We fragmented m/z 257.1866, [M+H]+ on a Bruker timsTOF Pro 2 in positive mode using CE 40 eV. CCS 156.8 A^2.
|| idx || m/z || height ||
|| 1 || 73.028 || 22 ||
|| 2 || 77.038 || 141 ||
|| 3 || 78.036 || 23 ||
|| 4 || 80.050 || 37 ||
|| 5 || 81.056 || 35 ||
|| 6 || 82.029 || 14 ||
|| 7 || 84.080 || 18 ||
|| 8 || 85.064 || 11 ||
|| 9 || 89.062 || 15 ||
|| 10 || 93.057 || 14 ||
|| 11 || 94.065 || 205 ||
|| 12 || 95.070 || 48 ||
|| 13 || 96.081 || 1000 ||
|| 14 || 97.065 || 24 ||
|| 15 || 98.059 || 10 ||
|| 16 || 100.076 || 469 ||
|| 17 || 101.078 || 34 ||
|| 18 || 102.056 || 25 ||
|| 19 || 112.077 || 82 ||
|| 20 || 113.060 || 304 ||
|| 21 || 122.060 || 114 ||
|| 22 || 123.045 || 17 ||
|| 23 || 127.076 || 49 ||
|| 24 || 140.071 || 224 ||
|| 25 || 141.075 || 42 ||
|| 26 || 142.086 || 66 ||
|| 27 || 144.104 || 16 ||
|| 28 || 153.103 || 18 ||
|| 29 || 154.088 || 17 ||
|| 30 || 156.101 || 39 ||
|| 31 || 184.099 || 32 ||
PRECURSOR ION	C13H25N2O3+
FRAGMENTS	113.060 C6H9O2+, 100.076 C5H10NO+, 96.081 C6H10N+
FORMULA	C13H24N2O3
RDBE	3
GROUPS	urea; piperidine
SMILES	C(=O)(N1CCC2(CC1)COCCO2)N(C)C(C)C
